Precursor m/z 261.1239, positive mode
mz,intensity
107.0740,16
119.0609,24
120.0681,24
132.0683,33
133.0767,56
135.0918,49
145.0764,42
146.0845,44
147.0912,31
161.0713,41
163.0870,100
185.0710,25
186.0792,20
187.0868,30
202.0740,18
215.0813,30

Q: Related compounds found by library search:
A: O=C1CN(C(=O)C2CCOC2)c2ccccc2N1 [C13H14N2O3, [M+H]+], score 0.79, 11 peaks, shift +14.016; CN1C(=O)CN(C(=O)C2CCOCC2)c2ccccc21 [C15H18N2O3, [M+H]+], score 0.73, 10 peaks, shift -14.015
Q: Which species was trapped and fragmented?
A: [M+H]+
Q: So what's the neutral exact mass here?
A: 260.1161
Q: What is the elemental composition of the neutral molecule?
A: C14H16N2O3
Q: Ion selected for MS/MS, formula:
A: C14H17N2O3+
Q: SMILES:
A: CN1C(=O)CN(C(=O)C2CCOC2)c2ccccc21
Q: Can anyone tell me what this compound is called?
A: 1-methyl-4-(oxolane-3-carbonyl)-1,2,3,4-tetrahydroquinoxalin-2-one
Q: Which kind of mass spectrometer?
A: Bruker timsTOF Pro 2
Q: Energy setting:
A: 40 eV
Q: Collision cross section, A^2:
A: 156.3
